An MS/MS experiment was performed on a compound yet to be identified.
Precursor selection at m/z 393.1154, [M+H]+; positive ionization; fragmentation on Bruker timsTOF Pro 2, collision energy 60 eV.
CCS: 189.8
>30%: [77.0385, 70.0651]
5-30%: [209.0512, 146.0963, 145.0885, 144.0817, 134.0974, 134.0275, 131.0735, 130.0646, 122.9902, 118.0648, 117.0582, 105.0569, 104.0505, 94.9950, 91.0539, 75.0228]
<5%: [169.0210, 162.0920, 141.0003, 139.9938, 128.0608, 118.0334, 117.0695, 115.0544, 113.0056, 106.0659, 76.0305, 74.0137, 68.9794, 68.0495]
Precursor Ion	C15H25N2O6S2+
Formula	C15H24N2O6S2
Rdbe	5
Name	N-(2-hydroxy-3-methoxypropyl)-N-methyl-4-(pyrrolidine-1-sulfonyl)benzene-1-sulfonamide
Smiles	COCC(O)CN(C)S(=O)(=O)c1ccc(S(=O)(=O)N2CCCC2)cc1
